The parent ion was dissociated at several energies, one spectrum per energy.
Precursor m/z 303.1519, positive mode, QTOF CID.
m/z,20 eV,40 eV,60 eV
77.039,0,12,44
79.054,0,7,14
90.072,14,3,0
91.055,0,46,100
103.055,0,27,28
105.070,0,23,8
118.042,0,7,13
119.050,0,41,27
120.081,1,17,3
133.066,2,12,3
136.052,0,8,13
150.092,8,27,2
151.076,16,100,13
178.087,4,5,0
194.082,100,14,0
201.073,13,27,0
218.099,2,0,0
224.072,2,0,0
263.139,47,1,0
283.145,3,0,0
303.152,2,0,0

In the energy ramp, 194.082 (C10H12NO3+) starts as the base peak and 91.055 (C7H7+) ends as it.
adduct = [M+H]+
fragments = 263.139 C14H19N2O3+, 201.073 C10H11F2O2+, 194.082 C10H12NO3+, 151.076 C9H11O2+, 150.092 C9H12NO+, 136.052 C8H8O2+, 120.081 C8H10N+, 119.050 C8H7O+
formula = C14H20F2N2O3
smiles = c1cc(OC)c(OC(F)F)cc1CCNC(=O)NCCC
